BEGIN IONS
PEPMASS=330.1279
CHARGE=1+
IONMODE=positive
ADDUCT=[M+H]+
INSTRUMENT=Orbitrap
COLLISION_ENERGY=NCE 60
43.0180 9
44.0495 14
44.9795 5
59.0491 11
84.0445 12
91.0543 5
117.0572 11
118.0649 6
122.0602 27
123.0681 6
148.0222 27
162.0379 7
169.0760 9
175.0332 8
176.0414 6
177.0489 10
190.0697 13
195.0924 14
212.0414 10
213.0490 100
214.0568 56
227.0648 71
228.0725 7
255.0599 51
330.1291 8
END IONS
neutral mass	329.1198
fragments	255.0599 C14H11N2OS+, 227.0648 C13H11N2S+, 214.0568 C12H10N2S+, 213.0490 C12H9N2S+, 212.0414 C12H8N2S+, 84.0445 C4H6NO+, 59.0491 C3H7O+, 44.0495 C2H6N+
formula	C17H19N3O2S
rdbe	10
groups	amide, methoxy, benzene ring, imidazole, thiazole
smiles	c1cccc(-c2cn3c(CCC(=O)NCCOC)csc3n2)c1
